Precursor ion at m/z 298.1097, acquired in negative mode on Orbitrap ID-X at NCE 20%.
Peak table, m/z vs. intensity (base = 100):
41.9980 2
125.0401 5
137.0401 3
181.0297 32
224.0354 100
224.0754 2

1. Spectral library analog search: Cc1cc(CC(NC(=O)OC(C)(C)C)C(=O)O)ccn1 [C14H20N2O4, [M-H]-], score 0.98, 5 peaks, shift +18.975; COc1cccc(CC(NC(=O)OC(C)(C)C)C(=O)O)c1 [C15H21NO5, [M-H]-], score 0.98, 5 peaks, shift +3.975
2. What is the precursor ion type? [M-H]-
3. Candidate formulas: C14H18FNO5 (+0.3 ppm), C18H13N5 (-0.4 ppm), C15H22FNS2 (-2.7 ppm), C9H19ClFN5O3 (+3.1 ppm), C17H17NO4 (+4.1 ppm); 16 CHNOPSFCl formulas within 5 ppm
4. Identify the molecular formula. C14H18FNO5
5. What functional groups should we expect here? carboxylic acid, phenol, carbamate, benzene ring, aryl fluoride
6. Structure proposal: CC(C)(C)OC(=O)NC(Cc1ccc(O)c(F)c1)C(=O)O
7. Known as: N-Boc-3-Fluoro-L-tyrosine
